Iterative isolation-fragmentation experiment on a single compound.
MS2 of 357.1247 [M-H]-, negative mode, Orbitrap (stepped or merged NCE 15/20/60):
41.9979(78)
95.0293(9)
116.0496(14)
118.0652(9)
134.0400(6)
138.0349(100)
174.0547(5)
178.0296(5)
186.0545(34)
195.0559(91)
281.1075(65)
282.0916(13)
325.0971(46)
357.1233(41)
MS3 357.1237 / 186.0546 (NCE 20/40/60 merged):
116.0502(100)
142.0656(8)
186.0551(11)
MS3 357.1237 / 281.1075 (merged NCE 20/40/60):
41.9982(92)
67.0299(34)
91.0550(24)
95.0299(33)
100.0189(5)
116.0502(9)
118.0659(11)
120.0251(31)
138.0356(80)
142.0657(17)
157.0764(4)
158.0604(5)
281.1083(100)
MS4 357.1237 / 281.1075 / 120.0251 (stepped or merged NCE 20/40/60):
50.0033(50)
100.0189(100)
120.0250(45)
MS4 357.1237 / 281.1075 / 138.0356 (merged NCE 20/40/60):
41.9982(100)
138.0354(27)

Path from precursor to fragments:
C19H18FN2O4-, minus C8H10FNO2 gives C11H8NO2-
Q: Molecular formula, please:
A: C19H19FN2O4
Q: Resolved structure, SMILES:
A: COC(=O)C(Cc1ccccc1)NC(=O)CNC(=O)c1ccc(F)cc1
